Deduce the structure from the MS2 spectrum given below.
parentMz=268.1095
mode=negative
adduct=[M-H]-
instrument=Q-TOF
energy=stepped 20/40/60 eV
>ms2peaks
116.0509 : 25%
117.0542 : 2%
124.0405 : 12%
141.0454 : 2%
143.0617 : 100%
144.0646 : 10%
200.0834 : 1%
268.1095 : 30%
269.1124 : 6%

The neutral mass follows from [M-H]- as 268.1095 + 1.0073 = 269.1168 Da.
Accurate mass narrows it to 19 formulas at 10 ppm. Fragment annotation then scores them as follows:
C7H17ClFN7O +0.2 ppm, 80%
C15H15N3O2 +1.3 ppm, 88%
C12H16FN3O3 -2.9 ppm, 87%
C10H16ClN7 +4.5 ppm, 80%
C8H12FN9O +7.0 ppm, 81%
Coverage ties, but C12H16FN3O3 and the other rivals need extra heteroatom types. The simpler C15H15N3O2 is right (+1.3 ppm; RDBE 10).
So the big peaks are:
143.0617 C9H7N2-, loss of C6H7NO2
124.0405 C6H6NO2-, loss of C9H8N2
We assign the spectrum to 2-(cyclopropylformamido)-N-(quinolin-3-yl)acetamide, formula C15H15N3O2, SMILES O=C(CNC(=O)C1CC1)Nc1cnc2ccccc2c1.
